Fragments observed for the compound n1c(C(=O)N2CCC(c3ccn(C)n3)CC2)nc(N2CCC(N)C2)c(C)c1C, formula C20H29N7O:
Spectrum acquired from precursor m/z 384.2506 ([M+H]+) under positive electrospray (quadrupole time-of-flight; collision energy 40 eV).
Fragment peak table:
149.1087 | 5 = C9H13N2+
163.0988 | 69 = C8H11N4+
164.1194 | 3 = C9H14N3+
165.1151 | 3 = C8H13N4+
174.1037 | 9 = C10H12N3+
176.1192 | 3 = C10H14N3+
191.1304 | 34 = C10H15N4+
192.1140 | 9 = C10H14N3O+
193.1459 | 13 = C10H17N4+
339.1946 | 21 = C18H23N6O+
367.2253 | 17 = C20H27N6O+
384.2518 | 100 = C20H30N7O+
Ion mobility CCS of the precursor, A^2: 201.6
